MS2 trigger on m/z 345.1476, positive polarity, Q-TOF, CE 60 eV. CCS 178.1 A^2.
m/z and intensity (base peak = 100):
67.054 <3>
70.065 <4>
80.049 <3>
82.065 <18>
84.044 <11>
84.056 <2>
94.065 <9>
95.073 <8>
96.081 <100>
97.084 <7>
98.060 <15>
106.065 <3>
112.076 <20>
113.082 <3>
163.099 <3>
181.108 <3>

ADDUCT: [M+H]+
CANDIDATE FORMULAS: C13H26F2N2O2S2 (-0.2 ppm), C16H17FN6O2 (+1.8 ppm), C12H22F2N2O7 (+2.4 ppm), C17H25ClO5 (+3.7 ppm), C16H22F2N2O2S (+9.6 ppm); 71 CHNOPSFCl formulas within 10 ppm
FORMULA: C16H17FN6O2
RDBE: 11
SMILES: OC1(Cn2ccnn2)CCN(Cc2nc(-c3ccccc3F)no2)C1
NAME: 1-{[3-(2-fluorophenyl)-1,2,4-oxadiazol-5-yl]methyl}-3-[(1H-1,2,3-triazol-1-yl)methyl]pyrrolidin-3-ol
